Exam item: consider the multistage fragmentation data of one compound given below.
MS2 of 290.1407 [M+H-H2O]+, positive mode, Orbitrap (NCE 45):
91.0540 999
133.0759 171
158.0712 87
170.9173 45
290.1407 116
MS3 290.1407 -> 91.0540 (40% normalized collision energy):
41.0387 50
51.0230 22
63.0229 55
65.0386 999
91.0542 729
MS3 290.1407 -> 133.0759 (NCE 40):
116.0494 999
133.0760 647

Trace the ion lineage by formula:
C17H16N5+ -(C10H9N5)-> C7H7+
{"formula": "C17H17N5O", "name": "Ogerin", "smiles": "Nc1nc(NCc2ccccc2)nc(-c2ccccc2CO)n1"}
